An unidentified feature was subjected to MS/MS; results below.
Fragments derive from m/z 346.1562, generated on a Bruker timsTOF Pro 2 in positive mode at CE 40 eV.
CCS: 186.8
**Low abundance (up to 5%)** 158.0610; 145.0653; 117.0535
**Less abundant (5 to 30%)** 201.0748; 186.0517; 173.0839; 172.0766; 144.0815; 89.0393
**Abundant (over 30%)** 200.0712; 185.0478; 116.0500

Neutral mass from [M+H]+: 346.1562 - 1.0073 = 345.1489 Da.
Exam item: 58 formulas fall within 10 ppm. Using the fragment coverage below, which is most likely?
C18H20FN3O3 +0.2 ppm, 96%
C21H19N3O2 +3.5 ppm, 96%
C18H23N3O2S -6.3 ppm, 98%
Candidate C21H19N3O2 preferred (+3.5 ppm, RDBE 14); candidates such as C18H23N3O2S achieve the same coverage only with more heteroatom kinds.
Which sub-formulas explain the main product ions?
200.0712 C12H10NO2+, loss of C9H10N2
185.0478 C11H7NO2+, loss of C10H13N2
173.0839 C11H11NO+, loss of C10H9N2O
172.0766 C11H10NO+, loss of C10H10N2O
158.0610 C10H8NO+, loss of C11H12N2O
144.0815 C10H10N+, loss of C11H10N2O2
116.0500 C8H6N+, loss of C13H14N2O2
89.0393 C7H5+, loss of C14H15N3O2
Bond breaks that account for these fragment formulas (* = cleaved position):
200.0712 *C(=O)c1c[nH]cc1-c1ccccc1OC
185.0478 *Oc1ccccc1-c1c[nH]cc1C(*)=O
173.0839 *c1c[nH]cc1-c1ccccc1OC
172.0766 *c1c[nH]cc1-c1ccccc1OC
Record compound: N-[(4-cyanophenyl)methyl]-4-(2-methoxyphenyl)-N-methyl-1H-pyrrole-3-carboxamide [C21H19N3O2] COc1ccccc1-c1c[nH]cc1C(=O)N(C)Cc1ccc(C#N)cc1
